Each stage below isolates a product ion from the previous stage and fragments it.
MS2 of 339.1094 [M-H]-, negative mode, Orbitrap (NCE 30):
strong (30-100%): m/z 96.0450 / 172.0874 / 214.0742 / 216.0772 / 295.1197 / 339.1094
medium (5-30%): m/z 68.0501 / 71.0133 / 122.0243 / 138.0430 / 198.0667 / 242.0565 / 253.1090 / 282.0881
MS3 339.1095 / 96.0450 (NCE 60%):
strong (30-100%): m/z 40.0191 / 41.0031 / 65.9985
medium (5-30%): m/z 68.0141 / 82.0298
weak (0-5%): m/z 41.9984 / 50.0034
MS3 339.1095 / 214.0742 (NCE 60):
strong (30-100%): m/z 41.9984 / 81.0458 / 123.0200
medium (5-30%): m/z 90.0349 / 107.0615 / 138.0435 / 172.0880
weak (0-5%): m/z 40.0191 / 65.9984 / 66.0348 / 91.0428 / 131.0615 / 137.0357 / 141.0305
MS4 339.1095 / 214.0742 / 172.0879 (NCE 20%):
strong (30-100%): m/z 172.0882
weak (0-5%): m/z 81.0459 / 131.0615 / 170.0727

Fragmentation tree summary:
C17H15N4O4-, minus C12H9N3O3 gives C5H6NO-
C17H15N4O4-, minus C5H5N2O2 gives C12H10N2O2-
Question: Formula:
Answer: C17H16N4O4
Question: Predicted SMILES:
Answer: Cc1noc(C)c1C(=O)Nc1cccc(-n2ncc(C(=O)O)c2C)c1
